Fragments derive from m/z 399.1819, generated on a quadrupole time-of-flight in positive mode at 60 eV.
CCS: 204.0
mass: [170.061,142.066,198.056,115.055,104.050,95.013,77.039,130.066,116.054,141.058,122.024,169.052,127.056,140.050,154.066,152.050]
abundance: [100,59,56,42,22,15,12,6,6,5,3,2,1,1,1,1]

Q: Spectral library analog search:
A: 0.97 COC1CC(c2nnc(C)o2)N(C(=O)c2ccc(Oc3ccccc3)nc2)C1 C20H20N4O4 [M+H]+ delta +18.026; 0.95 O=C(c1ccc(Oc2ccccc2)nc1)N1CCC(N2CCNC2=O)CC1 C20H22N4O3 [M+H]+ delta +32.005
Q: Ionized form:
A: [M+H]+
Q: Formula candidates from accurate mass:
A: C24H22N4O2 (+0.9 ppm), C21H23FN4O3 (-2.0 ppm), C15H28ClFN4O5 (+3.5 ppm), C14H23FN10OS (-3.7 ppm), C23H27ClN2O2 (-3.7 ppm); 104 CHNOPSFCl formulas within 10 ppm
Q: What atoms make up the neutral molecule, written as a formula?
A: C24H22N4O2
Q: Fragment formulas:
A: 198.056 C12H8NO2+; 170.061 C11H8NO+; 142.066 C10H8N+; 141.058 C10H7N+; 130.066 C9H8N+; 122.024 C6H4NO2+; 77.039 C6H5+
Q: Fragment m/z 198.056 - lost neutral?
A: C12H15N3
Q: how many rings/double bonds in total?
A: 16
Q: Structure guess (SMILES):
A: O=C(c1ccc(Oc2ccccc2)nc1)N1CCC(c2nc3ccccc3[nH]2)CC1
Q: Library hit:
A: 2-[1-(6-phenoxypyridine-3-carbonyl)piperidin-4-yl]-1H-1,3-benzodiazole
